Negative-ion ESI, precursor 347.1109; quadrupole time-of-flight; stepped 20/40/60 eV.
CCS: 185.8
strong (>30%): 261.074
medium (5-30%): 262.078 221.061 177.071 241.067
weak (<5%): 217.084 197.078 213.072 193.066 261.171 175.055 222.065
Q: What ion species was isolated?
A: [M-H]-
Q: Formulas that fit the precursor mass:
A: C10H20F3N4O4P (+2.2 ppm), C19H18F2O4 (+2.5 ppm), C15H20N6S2 (-2.6 ppm), C12H26FO6PS (+2.9 ppm), C14H27ClF2OS2 (+6.3 ppm); 91 CHNOPSFCl formulas within 10 ppm
Q: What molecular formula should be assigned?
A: C19H18F2O4
Q: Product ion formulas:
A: 261.074 C15H11F2O2-, 221.061 C15H9O2-, 177.071 C14H9-
Q: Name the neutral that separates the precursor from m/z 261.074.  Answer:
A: C4H6O2
Q: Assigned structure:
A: CC(C)(Oc1cc2c(cc1-c1cccc(C(F)F)c1)CCO2)C(=O)O
Q: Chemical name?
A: 2-({5-[3-(difluoromethyl)phenyl]-2,3-dihydro-1-benzofuran-6-yl}oxy)-2-methylpropanoic acid
